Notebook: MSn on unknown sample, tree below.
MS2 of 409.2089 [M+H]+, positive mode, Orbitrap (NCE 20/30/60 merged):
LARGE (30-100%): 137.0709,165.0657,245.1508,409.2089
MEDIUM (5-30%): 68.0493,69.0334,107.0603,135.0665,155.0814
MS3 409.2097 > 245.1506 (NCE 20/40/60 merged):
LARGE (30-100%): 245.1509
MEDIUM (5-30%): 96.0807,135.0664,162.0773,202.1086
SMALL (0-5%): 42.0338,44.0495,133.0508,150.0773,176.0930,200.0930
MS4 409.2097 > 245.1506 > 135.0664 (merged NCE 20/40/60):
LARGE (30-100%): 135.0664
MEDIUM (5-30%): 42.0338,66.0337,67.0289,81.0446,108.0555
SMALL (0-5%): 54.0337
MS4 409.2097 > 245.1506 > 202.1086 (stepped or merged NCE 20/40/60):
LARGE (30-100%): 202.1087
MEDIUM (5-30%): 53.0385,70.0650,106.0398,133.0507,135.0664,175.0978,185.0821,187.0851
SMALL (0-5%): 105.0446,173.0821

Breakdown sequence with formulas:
C20H25N8O2+ -(C8H8N2O2)-> C12H17N6+ -(C6H10N2)-> C6H7N4+
C20H25N8O2+ -(C8H8N2O2)-> C12H17N6+ -(C2H5N)-> C10H12N5+
- From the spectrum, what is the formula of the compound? C20H24N8O2
- Give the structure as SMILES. Cc1ncn(CC(=O)N2CC3CN(c4ncnc5c4ncn5C)CC3C2)c(=O)c1C
